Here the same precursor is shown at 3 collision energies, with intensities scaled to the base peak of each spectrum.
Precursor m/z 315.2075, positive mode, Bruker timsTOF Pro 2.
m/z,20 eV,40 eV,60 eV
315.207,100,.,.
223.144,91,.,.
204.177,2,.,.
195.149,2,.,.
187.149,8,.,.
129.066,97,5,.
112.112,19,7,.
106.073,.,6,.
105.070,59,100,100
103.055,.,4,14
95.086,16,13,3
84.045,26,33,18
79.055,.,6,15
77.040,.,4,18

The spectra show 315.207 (C19H27N2O2+) as the strongest signal at low energy, with 105.070 (C8H9+) taking its place at high energy.
ADDUCT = [M+H]+
FORMULA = C19H26N2O2
SMILES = C1CC(C(=O)NCC2(c3ccccc3C)CCCCC2)NC1=O
NAME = N-{[1-(2-methylphenyl)cyclohexyl]methyl}-5-oxopyrrolidine-2-carboxamide
